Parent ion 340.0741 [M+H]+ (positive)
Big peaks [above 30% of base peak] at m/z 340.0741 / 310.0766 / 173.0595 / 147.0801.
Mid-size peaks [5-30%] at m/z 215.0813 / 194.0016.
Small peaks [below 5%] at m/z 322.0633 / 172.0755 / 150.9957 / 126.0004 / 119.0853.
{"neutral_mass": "339.0678", "formula": "C17H13N3O3S", "fragments": "194.0016 C7H4N3O2S+, 173.0595 C11H9O2+, 147.0801 C10H11O+", "smiles": "Cc1ccc2c(C)c(C(=O)Nc3nonc3-c3cccs3)oc2c1", "instrument": "Orbitrap ID-X", "collision_energy": "NCE 20%"}
